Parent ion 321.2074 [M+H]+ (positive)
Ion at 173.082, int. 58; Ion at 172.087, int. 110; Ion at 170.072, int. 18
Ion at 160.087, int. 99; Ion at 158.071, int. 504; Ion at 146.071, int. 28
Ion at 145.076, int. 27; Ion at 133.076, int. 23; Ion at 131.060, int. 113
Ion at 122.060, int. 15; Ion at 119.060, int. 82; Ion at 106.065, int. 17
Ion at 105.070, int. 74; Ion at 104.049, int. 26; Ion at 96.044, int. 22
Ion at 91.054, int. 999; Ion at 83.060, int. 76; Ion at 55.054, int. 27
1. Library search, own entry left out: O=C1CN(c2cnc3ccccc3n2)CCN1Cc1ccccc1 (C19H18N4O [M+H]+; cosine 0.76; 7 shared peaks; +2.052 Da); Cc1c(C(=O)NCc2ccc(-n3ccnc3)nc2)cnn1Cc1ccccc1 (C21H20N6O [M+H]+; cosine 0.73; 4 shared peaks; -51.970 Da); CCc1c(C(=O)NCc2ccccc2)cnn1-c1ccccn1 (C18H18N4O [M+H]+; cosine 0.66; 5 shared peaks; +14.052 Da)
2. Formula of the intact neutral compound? C20H24N4
3. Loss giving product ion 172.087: C10H15N
4. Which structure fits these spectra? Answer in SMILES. CC(C)C(NCc1cccnc1-n1ccnc1C)c1ccccc1
5. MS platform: Orbitrap ID-X
6. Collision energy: NCE 60
